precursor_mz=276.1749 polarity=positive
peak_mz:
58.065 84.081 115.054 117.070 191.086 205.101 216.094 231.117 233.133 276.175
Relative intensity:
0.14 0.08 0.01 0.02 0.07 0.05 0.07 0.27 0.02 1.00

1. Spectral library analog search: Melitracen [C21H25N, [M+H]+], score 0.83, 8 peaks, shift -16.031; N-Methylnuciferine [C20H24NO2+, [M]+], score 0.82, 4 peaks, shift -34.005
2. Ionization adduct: [M+H]+
3. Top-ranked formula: C20H21N
4. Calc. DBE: 11
5. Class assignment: Dibenzocycloheptenes
6. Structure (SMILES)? CN(C)CCC=C1c2ccccc2C=Cc2ccccc21
7. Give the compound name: cyclobenzaprine
8. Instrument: Orbitrap ID-X
9. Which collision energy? NCE 20%
